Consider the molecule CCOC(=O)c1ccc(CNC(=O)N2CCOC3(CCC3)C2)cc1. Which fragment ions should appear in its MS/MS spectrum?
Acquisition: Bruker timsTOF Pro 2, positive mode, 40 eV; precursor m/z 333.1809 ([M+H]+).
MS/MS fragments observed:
over 30%: m/z 100.0765 [C5H10NO+] 128.1078 [C7H14NO+] 135.0449 [C8H7O2+] 163.0763 [C10H11O2+]
5 to 30%: m/z 82.0660 [C5H8N+] 84.0818 [C5H10N+] 91.0551 [C7H7+] 107.0500 [C7H7O+] 110.0972 [C7H12N+]
up to 5%: m/z 72.0821 [C4H10N+] 80.0501 [C5H6N+] 83.0742 [C5H9N+] 95.0738 [C6H9N+] 135.0813 [C9H11O+]
Ion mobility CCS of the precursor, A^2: 187.1
